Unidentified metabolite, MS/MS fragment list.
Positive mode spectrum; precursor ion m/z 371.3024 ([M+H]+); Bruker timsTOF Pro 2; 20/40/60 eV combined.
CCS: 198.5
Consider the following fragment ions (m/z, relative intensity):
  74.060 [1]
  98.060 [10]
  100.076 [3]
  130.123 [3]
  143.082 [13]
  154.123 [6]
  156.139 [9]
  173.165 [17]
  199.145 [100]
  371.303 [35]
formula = C19H38N4O3
groups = tertiary amine; urea; morpholine
name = 1,3-bis({[4-(2-methylpropyl)morpholin-2-yl]methyl})urea
smiles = N(CC1CN(CC(C)C)CCO1)C(=O)NCC1CN(CC(C)C)CCO1
